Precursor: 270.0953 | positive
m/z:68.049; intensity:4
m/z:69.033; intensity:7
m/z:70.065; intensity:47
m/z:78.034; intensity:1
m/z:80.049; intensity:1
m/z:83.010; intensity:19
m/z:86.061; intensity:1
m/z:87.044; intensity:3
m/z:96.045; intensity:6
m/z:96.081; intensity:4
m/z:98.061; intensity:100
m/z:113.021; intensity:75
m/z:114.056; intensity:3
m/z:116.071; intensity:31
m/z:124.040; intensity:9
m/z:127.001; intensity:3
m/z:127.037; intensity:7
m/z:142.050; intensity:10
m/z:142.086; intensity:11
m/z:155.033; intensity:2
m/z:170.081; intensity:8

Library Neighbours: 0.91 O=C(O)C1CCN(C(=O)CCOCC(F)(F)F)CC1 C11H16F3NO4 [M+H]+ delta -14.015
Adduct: [M+H]+
Neutral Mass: 269.0875
Formula: C10H14F3NO4
Smiles: O=C(O)C1CCN(C(=O)CCOCC(F)(F)F)C1
Instrument: Bruker timsTOF Pro 2
Collision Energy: 40 eV
Ccs: 153.4
